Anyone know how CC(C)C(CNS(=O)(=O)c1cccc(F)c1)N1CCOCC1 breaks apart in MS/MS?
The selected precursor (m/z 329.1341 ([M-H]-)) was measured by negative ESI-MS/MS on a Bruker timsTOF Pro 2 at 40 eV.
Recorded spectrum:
158.9922=999 [C6H4FO2S-], 95.0306=181 [C6H4F-], 329.1353=174 [C15H22FN2O3S-], 174.0027=74 [C6H5FNO2S-], 110.0404=51, 109.0331=33, 111.0248=21
